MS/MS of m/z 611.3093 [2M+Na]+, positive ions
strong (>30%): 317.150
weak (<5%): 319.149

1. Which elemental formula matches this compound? C16H18N6
2. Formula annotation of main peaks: 317.150 C16H18N6Na+
3. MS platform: Bruker timsTOF Pro 2
4. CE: 40 eV
5. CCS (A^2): 272.1
